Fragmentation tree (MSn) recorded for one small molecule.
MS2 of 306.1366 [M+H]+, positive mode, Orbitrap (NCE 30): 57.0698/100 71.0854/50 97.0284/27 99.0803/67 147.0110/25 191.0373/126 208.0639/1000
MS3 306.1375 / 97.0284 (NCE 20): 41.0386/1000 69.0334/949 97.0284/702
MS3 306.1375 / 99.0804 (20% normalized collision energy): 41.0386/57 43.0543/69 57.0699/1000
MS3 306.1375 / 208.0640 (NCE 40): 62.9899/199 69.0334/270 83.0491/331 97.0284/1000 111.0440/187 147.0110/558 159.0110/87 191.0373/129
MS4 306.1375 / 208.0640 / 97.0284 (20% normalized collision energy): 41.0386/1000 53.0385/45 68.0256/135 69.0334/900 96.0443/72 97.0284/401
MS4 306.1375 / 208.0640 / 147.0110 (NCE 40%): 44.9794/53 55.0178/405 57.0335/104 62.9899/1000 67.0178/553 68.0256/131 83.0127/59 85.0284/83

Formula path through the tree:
C13H24NO5S+, minus C8H19NO3S gives C5H5O2+
C13H24NO5S+, minus C7H13NO4S gives C6H11O+
C13H24NO5S+, minus C6H10O gives C7H14NO4S+, minus C2H9NO2S gives C5H5O2+
C13H24NO5S+, minus C6H10O gives C7H14NO4S+, minus C2H7NO gives C5H7O3S+
- Empirical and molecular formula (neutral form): C13H23NO5S
- SMILES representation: COC(=O)C1(CNC(=O)CC(C)(C)C)CC1S(C)(=O)=O
- What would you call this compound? rac-methyl (1R,2R)-1-[(3,3-dimethylbutanamido)methyl]-2-methanesulfonylcyclopropane-1-carboxylate
